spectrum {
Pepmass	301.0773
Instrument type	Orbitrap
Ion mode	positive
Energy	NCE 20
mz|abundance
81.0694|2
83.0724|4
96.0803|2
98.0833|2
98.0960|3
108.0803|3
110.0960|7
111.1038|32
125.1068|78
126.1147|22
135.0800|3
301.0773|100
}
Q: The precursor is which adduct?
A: [M+H]+
Q: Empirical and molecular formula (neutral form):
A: C13H17ClN2O2S
Q: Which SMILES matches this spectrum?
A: O=S(=O)(NN=C1CCCCCC1)c1ccc(Cl)cc1
